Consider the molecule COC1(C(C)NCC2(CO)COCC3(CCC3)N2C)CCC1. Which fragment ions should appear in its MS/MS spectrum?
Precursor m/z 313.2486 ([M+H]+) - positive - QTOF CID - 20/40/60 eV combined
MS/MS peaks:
Intense, over 30% | 184.134 [C10H18NO2+], 313.249 [C17H33N2O3+]
Moderate, 5 to 30% | 98.097 [C6H12N+], 128.107 [C7H14NO+], 100.076 [C5H10NO+]
Faint, up to 5% | 110.097 [C7H12N+], 154.123 [C9H16NO+], 112.112 [C7H14N+], 81.070 [C6H9+]
Ion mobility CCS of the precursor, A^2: 173.8
